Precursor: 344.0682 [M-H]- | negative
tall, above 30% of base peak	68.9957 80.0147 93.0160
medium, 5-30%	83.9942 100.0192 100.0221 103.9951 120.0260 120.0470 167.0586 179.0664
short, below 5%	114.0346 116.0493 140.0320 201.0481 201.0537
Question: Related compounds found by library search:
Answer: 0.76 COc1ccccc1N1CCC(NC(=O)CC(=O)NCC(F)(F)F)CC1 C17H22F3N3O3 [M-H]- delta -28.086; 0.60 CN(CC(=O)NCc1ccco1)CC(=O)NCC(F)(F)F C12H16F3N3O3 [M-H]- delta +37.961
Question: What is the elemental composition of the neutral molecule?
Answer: C14H14F3N3O2S
Question: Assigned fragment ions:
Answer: 103.9951 C3F2NO-; 93.0160 C3H3F2O-; 68.9957 CF3-
Question: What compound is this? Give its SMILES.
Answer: O=C(CS(=O)Cc1ccc(-n2cccn2)cc1)NCC(F)(F)F
Question: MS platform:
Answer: Bruker timsTOF Pro 2
Question: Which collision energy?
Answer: 60 eV
Question: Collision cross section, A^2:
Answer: 177.5
